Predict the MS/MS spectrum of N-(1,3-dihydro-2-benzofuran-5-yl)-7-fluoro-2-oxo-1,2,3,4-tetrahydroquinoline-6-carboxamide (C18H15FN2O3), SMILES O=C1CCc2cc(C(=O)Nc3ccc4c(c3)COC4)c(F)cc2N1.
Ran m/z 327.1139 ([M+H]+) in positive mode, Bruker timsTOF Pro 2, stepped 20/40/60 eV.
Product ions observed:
77.0393 2
109.0451 3
122.0404 4
132.0448 18
135.0484 5
136.0560 18
150.0354 10
164.0511 16
192.0464 100
277.0979 6
297.1039 11
327.1151 65
CCS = 180.7
